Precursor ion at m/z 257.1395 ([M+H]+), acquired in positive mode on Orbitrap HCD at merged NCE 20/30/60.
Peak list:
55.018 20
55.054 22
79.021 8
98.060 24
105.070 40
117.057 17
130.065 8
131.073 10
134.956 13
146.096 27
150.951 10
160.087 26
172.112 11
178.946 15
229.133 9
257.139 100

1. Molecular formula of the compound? C14H16N4O
2. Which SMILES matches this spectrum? Cc1ccc(-c2cn(CC3CNC(=O)C3)nn2)cc1
